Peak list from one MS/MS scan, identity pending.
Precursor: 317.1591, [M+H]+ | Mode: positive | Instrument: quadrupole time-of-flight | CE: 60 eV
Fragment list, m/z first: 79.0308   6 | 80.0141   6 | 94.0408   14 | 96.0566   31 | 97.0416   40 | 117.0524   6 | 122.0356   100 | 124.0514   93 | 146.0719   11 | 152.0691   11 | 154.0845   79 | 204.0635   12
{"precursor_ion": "C14H20F3N4O+", "formula": "C14H19F3N4O", "smiles": "CC(C)Nc1nnccc1C(=O)N1CCCC(C(F)(F)F)C1", "name": "N-(propan-2-yl)-4-[3-(trifluoromethyl)piperidine-1-carbonyl]pyridazin-3-amine"}
